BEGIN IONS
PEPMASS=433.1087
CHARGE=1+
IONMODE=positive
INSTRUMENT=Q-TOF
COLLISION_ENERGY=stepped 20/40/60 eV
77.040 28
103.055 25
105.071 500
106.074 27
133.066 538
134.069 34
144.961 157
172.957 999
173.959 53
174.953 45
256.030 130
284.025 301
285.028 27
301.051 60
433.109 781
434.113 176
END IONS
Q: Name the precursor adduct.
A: [M+H]+
Q: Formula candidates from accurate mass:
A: C22H22Cl2N2O3 (+1.6 ppm), C12H22ClF5N4O3S (-1.6 ppm), C22H9FN10 (+4.3 ppm), C14H17FN6O9 (-6.2 ppm), C21H18F6OS (+7.3 ppm); 297 CHNOPSFCl formulas within 10 ppm
Q: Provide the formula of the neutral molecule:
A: C22H22Cl2N2O3
Q: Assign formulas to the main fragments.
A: 172.957 C7H3Cl2O+, 133.066 C9H9O+, 105.071 C8H9+
Q: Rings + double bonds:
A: 12
Q: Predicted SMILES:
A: O=C(NCc1ccc2c(c1)COC2)C1CCCN(C(=O)c2ccc(Cl)c(Cl)c2)C1
